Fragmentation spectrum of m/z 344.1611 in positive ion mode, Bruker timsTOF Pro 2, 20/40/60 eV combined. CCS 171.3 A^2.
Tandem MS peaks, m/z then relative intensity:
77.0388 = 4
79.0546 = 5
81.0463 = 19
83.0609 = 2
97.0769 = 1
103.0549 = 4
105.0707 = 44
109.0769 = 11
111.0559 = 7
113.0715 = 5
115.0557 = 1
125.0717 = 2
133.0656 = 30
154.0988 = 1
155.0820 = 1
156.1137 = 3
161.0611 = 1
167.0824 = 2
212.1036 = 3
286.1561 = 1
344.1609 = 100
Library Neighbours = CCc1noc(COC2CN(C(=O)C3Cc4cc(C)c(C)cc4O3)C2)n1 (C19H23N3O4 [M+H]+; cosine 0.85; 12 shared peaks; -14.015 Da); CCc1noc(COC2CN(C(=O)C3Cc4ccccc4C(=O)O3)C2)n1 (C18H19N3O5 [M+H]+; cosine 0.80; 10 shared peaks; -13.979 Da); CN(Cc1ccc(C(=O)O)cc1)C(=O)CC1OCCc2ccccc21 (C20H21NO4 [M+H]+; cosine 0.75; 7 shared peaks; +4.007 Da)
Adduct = [M+H]+
Formula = C18H21N3O4
Fragments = 133.0656 C9H9O+, 111.0559 C5H7N2O+, 109.0769 C6H9N2+, 105.0707 C8H9+, 81.0463 C4H5N2+
Smiles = CCc1noc(COC2CN(C(=O)C3Cc4cccc(C)c4O3)C2)n1
